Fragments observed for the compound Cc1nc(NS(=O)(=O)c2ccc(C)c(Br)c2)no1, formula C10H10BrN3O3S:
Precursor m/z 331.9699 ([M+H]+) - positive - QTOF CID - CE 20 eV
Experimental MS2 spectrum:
	147.0805|100
	193.0308|15
	211.0426|40
	232.9266|13
	234.9263|19
	289.9622|9
	331.9707|69
Ion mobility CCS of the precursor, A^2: 158.4
